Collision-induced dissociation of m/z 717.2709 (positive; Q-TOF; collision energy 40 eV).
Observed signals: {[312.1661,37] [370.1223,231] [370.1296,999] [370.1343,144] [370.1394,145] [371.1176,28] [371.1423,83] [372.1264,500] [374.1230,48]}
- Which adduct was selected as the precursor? [2M+Na]+
- Molecular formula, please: C18H22ClN3O2
